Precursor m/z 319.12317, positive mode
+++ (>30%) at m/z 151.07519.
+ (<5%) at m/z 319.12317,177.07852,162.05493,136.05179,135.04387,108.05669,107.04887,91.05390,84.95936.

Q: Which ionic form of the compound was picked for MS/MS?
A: [M+H]+
Q: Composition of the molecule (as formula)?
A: C15H18N4O2S
Q: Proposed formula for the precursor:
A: C15H19N4O2S+
Q: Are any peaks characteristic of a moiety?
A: 107.04887 = hydroxybenzyl
Q: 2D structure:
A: COc1ccc(Cc2nn3c(C(C)C)nnc3s2)cc1OC
Q: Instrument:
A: Orbitrap ID-X
Q: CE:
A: 45% (normalized)
